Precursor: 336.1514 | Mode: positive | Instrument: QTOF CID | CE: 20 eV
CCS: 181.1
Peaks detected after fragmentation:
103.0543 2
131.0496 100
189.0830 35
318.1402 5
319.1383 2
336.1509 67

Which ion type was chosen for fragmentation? [M+H]+
Neutral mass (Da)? 335.1434
Formula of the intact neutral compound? C20H18FN3O
Fragment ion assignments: 318.1402 C20H17FN3+; 189.0830 C11H10FN2+; 131.0496 C9H7O+
Structure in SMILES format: C=Cc1ccc(C(=O)NCCc2ccn(-c3ccc(F)cc3)n2)cc1
